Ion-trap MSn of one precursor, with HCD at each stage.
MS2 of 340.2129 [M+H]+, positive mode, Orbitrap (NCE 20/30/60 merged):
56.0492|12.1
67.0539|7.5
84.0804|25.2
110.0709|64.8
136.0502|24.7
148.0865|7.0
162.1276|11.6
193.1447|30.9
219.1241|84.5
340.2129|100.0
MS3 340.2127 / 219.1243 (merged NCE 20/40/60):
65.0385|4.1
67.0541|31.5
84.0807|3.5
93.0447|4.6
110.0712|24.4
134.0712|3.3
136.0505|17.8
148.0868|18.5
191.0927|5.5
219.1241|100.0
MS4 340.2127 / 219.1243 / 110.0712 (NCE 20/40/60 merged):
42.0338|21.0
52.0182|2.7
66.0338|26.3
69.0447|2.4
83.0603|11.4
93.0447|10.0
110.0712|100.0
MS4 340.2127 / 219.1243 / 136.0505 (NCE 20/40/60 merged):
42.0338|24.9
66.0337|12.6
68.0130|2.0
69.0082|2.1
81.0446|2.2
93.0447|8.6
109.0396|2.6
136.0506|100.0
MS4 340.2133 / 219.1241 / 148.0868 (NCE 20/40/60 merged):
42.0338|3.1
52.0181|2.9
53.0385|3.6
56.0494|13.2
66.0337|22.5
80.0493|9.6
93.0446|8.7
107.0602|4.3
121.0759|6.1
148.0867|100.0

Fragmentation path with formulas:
C19H26N5O+, minus C8H11N gives C11H15N4O+, minus C6H7NO gives C5H8N3+
C19H26N5O+, minus C8H11N gives C11H15N4O+, minus C3H5NO gives C8H10N3+
{"formula": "C19H25N5O", "smiles": "Cc1cc(NC2CCN(C(=O)Nc3ccc(C)c(C)c3)CC2)ncn1"}
